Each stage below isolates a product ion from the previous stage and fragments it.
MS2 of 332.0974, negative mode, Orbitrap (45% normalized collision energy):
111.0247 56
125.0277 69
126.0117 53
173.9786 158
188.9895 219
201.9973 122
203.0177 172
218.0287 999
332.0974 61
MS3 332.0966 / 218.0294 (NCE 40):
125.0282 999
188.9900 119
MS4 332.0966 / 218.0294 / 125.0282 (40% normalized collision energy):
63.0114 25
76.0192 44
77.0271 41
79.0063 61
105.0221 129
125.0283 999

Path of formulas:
C14H19FNO5S-, minus C6H10O2 gives C8H9FNO3S-
Q: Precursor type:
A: [M-H]-
Q: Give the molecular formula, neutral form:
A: C14H20FNO5S
Q: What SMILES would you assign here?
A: O1CCC(O)(CNS(=O)(=O)c2ccc(OCC)c(F)c2)CC1
